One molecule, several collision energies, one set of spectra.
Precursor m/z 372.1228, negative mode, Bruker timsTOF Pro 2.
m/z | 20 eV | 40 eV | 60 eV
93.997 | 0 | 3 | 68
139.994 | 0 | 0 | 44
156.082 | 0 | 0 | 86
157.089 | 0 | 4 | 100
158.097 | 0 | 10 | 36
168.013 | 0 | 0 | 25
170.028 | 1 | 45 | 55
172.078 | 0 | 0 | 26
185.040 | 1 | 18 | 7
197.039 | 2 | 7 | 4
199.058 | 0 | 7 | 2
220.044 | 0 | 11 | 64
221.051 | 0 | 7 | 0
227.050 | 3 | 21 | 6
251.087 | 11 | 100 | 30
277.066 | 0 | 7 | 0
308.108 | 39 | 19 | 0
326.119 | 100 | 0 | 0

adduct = [M+HCOO]-
fragments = 326.119 C14H20N3O4S-, 308.108 C14H18N3O3S-, 251.087 C12H15N2O2S-, 227.050 C9H11N2O3S-, 220.044 C11H10NO2S-, 172.078 C11H10NO-, 170.028 C7H8NO2S-, 168.013 C7H6NO2S-
formula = C14H21N3O4S
smiles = CNC(=O)CC1CN(c2ccc(S(=O)(=O)NC)cc2)CC1O
